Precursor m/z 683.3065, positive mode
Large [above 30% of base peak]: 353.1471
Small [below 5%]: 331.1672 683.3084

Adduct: [2M+Na]+
Formula: C18H22N2O4
Instrument: Bruker timsTOF Pro 2
Collision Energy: 20 eV
Ccs: 259.3
